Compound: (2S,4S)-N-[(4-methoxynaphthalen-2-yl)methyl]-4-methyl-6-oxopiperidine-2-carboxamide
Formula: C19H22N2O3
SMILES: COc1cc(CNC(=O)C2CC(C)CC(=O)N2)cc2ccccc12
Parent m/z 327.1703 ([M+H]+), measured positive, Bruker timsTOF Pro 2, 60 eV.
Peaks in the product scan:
LOW (below 5%): [141.070 [C11H9+] / 155.050 [C11H7O+]]
MID (5-30%): [115.055 [C9H7+] / 127.055 [C10H7+] / 156.058 [C11H8O+]]
HIGH (above 30% of base peak): [128.063 [C10H8+] / 171.082 [C12H11O+]]
